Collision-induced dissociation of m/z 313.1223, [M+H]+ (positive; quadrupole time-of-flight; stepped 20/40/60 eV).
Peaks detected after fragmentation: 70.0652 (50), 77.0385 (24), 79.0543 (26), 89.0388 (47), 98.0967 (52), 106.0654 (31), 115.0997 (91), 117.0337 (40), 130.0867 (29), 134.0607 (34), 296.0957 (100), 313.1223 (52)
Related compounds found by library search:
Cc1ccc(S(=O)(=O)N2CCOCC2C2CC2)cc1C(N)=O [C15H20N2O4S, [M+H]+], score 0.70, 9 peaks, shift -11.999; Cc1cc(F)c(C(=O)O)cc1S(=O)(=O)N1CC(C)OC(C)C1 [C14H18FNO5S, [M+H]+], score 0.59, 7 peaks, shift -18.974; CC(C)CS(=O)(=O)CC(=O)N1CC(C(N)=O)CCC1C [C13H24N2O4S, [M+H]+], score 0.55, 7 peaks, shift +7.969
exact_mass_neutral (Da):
312.1144
Formula:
C14H20N2O4S
Tentative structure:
Cc1ccc(S(=O)(=O)N2CC(C)OC(C)C2)cc1C(N)=O
